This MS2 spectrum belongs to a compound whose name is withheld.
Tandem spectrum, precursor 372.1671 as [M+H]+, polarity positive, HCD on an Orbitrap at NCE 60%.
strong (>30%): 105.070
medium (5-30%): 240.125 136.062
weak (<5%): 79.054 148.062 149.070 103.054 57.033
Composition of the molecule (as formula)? C18H21N5O4. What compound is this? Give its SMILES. OCC1OC(n2cnc3c(NCCc4ccccc4)ncnc32)C(O)C1O.
